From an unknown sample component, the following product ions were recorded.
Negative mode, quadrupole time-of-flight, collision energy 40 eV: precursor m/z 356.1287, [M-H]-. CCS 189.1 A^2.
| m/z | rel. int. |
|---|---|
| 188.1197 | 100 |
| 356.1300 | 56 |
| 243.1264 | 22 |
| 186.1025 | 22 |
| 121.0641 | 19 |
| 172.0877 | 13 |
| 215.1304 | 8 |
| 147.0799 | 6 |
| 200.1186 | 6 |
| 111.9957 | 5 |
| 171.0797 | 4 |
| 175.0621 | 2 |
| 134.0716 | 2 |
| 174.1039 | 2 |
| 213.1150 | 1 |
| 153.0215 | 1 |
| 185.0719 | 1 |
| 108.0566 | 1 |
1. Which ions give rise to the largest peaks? 243.1264 C13H15N4O-, 188.1197 C11H14N3-, 186.1025 C11H12N3-
2. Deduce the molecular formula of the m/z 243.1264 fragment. C13H15N4O-
3. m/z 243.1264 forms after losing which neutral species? C5H4ClN
4. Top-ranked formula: C18H20ClN5O
5. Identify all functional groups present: amide, pyridine, pyrrolidine, aryl chloride
6. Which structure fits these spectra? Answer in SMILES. C1CC1c1n[nH]c(C2CN(C(=O)c3ccncc3Cl)CC2C2CC2)n1
7. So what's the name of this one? 3-chloro-4-[(3R,4R)-3-cyclopropyl-4-(3-cyclopropyl-1H-1,2,4-triazol-5-yl)pyrrolidine-1-carbonyl]pyridine
